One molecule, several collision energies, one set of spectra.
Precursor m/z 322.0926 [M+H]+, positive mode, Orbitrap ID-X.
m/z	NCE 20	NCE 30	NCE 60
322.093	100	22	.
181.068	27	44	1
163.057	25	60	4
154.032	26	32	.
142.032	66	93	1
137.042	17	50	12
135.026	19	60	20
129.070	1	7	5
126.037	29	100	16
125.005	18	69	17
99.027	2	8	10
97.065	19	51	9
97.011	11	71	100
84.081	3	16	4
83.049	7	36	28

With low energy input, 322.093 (C16H20NO2S2+) is the prominent product ion; with high energy input, 97.011 (C5H5S+) is.
1. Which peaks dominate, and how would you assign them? 181.068 C10H13OS+, 163.057 C10H11S+, 154.032 C7H8NOS+, 142.032 C6H8NOS+, 137.042 C8H9S+, 135.026 C8H7S+, 126.037 C6H8NS+, 125.005 C6H5OS+
2. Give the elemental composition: C16H19NO2S2
3. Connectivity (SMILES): O=C(Cc1cccs1)NCC1(c2cccs2)CCOCC1
